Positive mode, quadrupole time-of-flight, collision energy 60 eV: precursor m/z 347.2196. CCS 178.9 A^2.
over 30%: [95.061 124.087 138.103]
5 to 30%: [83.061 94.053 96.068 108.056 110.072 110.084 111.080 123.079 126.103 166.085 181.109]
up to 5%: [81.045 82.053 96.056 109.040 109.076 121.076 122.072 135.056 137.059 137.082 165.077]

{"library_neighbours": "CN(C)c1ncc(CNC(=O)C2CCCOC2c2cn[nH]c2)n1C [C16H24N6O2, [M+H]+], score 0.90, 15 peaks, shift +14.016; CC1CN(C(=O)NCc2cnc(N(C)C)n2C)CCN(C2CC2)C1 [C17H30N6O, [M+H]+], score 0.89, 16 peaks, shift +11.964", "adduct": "[M+H]+", "neutral_mass": "346.2117", "candidate_formulas": "C17H26N6O2 (+1.7 ppm), C17H34N2OS2 (+3.1 ppm), C25H27F (+7.6 ppm); 29 CHNOPSFCl formulas within 10 ppm", "formula": "C17H26N6O2", "fragments": "181.109 C8H13N4O+; 138.103 C7H12N3+; 124.087 C6H10N3+; 108.056 C5H6N3+; 96.068 C5H8N2+; 95.061 C5H7N2+; 94.053 C5H6N2+; 83.061 C4H7N2+", "smiles": "CN(C)c1ncc(CNC(=O)C2CCCOC2c2cnn(C)c2)n1C"}
